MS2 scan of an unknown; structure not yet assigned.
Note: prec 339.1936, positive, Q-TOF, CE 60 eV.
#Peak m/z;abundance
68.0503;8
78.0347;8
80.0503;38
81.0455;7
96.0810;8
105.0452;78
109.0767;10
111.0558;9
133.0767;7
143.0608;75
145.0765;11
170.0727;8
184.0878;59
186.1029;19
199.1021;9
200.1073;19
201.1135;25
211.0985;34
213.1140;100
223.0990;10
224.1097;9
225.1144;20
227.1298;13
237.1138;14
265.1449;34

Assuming [M+H]+, what neutral mass results? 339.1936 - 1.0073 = 338.1863 Da.
My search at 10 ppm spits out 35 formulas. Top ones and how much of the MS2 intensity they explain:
C18H22N6O +2.4 ppm, 88%
C10H26N8O3S +4.3 ppm, 70%
C17H26N2O5 +6.4 ppm, 58%
Top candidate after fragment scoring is C18H22N6O at +2.4 ppm with RDBE 11.
Going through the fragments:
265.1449 C16H17N4+, loss of C2H6N2O
213.1140 C12H13N4+, loss of C6H10N2O
211.0985 C12H11N4+, loss of C6H12N2O
184.0878 C11H10N3+, loss of C7H13N3O
143.0608 C9H7N2+, loss of C9H16N4O
105.0452 C6H5N2+, loss of C12H18N4O
80.0503 C5H6N+, loss of C13H17N5O
For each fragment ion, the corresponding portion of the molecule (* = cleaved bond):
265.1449 *C1CCN(c2nc(-c3ccncc3)nc(C)c2C)CC1*
184.0878 *c1nc(-c2ccncc2)nc(C)c1C
105.0452 *c1nc(*)c(C)c(C)n1
80.0503 *c1ccncc1
So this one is (3aR,7aS)-5-[5,6-dimethyl-2-(pyridin-4-yl)pyrimidin-4-yl]-1-methyl-octahydro-1H-imidazo[4,5-c]pyridin-2-one, C18H22N6O, with SMILES Cc1nc(-c2ccncc2)nc(N2CCC3C(C2)NC(=O)N3C)c1C.
